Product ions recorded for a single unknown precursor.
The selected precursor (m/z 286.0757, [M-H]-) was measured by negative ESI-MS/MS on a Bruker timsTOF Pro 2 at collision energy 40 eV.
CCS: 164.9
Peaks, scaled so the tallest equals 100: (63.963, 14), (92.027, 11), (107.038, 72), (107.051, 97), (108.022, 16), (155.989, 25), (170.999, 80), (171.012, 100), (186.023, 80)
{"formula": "C12H17NO5S", "smiles": "COc1ccc(S(=O)(=O)NC(C(=O)O)C(C)C)cc1", "name": "2-(4-methoxybenzenesulfonamido)-3-methylbutanoic acid"}
